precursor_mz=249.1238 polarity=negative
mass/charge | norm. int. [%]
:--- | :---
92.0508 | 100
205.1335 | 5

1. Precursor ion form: [M-H]-
2. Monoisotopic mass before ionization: 250.1317
3. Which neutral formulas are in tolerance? C11H20F2N2S (-1.8 ppm), C13H18N2O3 (-2.7 ppm), C13H21ClF2 (+4.4 ppm); 11 CHNOPSFCl formulas within 10 ppm
4. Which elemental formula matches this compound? C13H18N2O3
5. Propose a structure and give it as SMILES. Cc1nc(C(=O)NC(C)C(C)C)ccc1C(=O)O
6. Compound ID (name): 2-methyl-6-[(3-methylbutan-2-yl)carbamoyl]pyridine-3-carboxylic acid
7. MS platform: Bruker timsTOF Pro 2
8. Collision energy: 40 eV
9. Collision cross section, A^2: 168.8
